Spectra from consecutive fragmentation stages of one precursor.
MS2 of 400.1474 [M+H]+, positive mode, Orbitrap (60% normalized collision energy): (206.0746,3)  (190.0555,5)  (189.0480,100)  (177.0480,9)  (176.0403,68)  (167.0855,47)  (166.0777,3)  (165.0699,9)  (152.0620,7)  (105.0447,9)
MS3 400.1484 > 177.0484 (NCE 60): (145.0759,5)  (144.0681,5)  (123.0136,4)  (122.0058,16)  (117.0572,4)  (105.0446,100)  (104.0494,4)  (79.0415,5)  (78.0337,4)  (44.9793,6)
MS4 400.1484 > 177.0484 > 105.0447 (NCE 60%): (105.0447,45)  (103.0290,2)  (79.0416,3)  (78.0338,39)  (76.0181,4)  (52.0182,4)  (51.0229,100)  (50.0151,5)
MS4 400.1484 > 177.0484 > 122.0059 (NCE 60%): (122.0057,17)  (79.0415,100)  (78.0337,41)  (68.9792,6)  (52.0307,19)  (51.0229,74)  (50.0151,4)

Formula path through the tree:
C24H22N3OS+ -(C15H13NO)-> C9H9N2S+ -(C3H5N)-> C6H4NS+
Anyone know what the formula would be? C24H21N3OS
Assigned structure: O=C(NCCc1csc(-c2ccncc2)n1)C(c1ccccc1)c1ccccc1
